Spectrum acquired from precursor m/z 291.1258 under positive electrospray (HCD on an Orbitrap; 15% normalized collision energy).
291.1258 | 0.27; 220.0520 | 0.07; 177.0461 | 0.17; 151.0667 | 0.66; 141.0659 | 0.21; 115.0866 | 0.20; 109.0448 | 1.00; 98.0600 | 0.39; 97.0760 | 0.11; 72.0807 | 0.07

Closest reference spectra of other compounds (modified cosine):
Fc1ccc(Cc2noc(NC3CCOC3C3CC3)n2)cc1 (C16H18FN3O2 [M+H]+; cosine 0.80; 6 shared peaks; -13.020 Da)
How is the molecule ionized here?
[M+H]+
Exact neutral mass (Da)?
290.1179
Formulas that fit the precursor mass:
C15H19N2O2P (+0.4 ppm), C13H22O5S (-0.9 ppm), C6H17ClF2N8O (+1.1 ppm), C14H15FN4O2 (+2.1 ppm), C10H20F2O7 (+2.8 ppm); 13 CHNOPSFCl formulas within 5 ppm
Give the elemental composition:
C14H15FN4O2
Fragmentation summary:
220.0520 C10H7FN3O2+, 177.0461 C9H6FN2O+, 151.0667 C8H8FN2+, 115.0866 C5H11N2O+, 109.0448 C7H6F+, 98.0600 C5H8NO+, 97.0760 C5H9N2+, 72.0807 C4H10N+
Assigned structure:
O=C(Nc1nc(Cc2ccc(F)cc2)no1)N1CCCC1
